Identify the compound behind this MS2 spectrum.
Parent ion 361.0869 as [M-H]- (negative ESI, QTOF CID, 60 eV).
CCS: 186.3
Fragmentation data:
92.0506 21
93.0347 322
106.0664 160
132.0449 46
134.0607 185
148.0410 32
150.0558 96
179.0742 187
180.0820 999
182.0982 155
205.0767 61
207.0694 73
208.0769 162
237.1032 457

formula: C17H18N2O5S
name: methyl 2-methyl-6-[4-(methylcarbamoyl)benzenesulfonamido]benzoate
smiles: CNC(=O)c1ccc(S(=O)(=O)Nc2cccc(C)c2C(=O)OC)cc1
